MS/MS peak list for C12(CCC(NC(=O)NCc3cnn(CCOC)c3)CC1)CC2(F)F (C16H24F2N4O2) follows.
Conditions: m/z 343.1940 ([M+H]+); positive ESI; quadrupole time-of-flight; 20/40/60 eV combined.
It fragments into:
BEGIN PEAKS
81.045: 9
95.061: 12
127.088: 100 C6H11N2O+
139.088: 39
182.093: 4 C8H12N3O2+
343.194: 25 C16H25F2N4O2+
END PEAKS
CCS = 191.8
